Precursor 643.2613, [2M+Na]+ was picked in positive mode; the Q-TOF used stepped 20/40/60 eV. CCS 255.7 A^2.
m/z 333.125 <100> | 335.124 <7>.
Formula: C15H22N2O3S
